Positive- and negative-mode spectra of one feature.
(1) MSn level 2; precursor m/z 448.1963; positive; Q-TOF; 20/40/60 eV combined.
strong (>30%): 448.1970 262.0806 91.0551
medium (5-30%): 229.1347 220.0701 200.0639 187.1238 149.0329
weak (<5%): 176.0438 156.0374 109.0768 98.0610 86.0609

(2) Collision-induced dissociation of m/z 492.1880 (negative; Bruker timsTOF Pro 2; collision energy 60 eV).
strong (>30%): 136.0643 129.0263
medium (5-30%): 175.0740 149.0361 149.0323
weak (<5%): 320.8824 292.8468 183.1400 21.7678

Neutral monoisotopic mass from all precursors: 447.1890 from 448.1963 as [M+H]+; 447.1898 from 492.1880 as [M+HCOO]-.
Give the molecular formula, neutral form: C22H24F3N5O2
Main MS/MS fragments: from the [M+HCOO]- precursor, 149.0361 C7H5N2O2-; 129.0263 C5H3F2N2-
Compound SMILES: Cc1nn(Cc2ccccc2)c(C)c1C1COCCN1C(=O)Cn1ccc(C(F)(F)F)n1
Structure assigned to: 1-[3-(1-benzyl-3,5-dimethyl-1H-pyrazol-4-yl)morpholin-4-yl]-2-[3-(trifluoromethyl)-1H-pyrazol-1-yl]ethan-1-one
